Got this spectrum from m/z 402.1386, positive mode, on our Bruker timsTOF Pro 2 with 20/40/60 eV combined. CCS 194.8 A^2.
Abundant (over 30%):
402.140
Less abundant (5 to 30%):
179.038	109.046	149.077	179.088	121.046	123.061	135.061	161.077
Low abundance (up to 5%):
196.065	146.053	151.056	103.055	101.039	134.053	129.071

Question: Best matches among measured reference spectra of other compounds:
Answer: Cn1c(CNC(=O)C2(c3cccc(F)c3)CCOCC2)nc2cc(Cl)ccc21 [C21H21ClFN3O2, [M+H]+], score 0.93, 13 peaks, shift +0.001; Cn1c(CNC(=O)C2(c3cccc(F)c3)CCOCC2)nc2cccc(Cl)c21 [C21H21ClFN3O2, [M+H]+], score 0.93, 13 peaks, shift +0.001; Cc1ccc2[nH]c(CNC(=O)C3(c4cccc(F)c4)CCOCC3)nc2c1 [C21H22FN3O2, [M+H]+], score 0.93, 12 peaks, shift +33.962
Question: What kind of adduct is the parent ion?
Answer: [M+H]+
Question: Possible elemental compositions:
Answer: C21H21ClFN3O2 (+1.7 ppm), C15H23ClF3N3O4 (-4.0 ppm), C18H21F2NO7 (+6.8 ppm); 137 CHNOPSFCl formulas within 10 ppm
Question: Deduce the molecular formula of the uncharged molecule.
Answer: C21H21ClFN3O2
Question: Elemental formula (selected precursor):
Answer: C21H22ClFN3O2+
Question: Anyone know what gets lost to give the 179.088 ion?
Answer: C10H10ClN3O
Question: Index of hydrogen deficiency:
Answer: 12
Question: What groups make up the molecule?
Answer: amide, benzene ring, imidazole, aryl fluoride, aryl chloride
Question: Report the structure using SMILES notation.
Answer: Cn1c(CNC(=O)C2(c3ccc(F)cc3)CCOCC2)nc2cc(Cl)ccc21
